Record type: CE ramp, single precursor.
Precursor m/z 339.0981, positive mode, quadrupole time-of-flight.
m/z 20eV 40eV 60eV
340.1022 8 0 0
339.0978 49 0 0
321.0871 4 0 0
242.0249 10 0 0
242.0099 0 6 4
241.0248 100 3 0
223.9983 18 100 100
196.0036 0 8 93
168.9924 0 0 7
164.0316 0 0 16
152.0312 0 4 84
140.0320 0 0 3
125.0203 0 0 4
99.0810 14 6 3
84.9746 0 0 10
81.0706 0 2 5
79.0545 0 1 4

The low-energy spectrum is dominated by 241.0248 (C10H7F2N2OS+), the high-energy spectrum by 223.9983 (C10H4F2NOS+).
1. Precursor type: [M+H]+
2. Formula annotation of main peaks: 241.0248 C10H7F2N2OS+; 223.9983 C10H4F2NOS+; 196.0036 C9H4F2NS+; 99.0810 C6H11O+
3. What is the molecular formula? C16H16F2N2O2S
4. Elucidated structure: C1COC(C)(CNC(=O)c2csc(-c3c(F)cccc3F)n2)C1
